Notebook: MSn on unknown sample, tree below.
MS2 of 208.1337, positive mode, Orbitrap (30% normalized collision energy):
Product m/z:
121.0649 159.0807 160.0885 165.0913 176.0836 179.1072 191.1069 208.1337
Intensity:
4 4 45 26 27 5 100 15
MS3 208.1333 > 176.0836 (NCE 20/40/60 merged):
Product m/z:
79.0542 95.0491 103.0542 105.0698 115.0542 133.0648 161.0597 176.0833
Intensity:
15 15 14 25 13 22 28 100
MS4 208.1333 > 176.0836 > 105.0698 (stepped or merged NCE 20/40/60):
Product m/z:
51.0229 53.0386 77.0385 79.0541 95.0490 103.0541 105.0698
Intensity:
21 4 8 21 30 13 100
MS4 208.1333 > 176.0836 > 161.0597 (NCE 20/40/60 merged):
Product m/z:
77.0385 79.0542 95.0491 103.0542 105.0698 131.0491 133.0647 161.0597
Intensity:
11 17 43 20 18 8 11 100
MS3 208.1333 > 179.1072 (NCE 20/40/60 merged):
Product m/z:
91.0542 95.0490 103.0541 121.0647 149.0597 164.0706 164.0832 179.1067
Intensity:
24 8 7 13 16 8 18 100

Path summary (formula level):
C12H18NO2+ -(CH6N)-> C11H12O2+ -(C3H3O2)-> C8H9+
C12H18NO2+ -(CH6N)-> C11H12O2+ -(CH3)-> C10H9O2+
C12H18NO2+ -(CH3N)-> C11H15O2+
- Which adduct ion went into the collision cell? [M+H]+
- Determine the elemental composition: C12H17NO2
- Structure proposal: COc1cc2c(cc1OC)C(C)NCC2
- Identified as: Salsolidine
